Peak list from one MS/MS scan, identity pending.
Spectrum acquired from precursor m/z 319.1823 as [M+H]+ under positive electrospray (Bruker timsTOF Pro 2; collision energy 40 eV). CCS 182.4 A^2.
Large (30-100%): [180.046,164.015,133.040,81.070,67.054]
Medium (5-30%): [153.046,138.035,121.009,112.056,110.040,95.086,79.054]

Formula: C18H23FN2O2
What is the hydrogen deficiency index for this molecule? 8
Which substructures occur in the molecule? amide, benzene ring, aryl fluoride
Which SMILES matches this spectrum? NC(=O)c1cc(NC(=O)CC(C2CCC2)C2CCC2)ccc1F
